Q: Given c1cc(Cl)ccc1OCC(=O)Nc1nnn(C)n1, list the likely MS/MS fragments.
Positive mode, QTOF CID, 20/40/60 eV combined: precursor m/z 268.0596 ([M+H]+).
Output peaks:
99.0547:411 111.0006:755[C6H4Cl+] 140.0576:906[C4H6N5O+] 141.0112:1000[C7H6ClO+] 141.0651:322
268.0594:265[C10H11ClN5O2+]
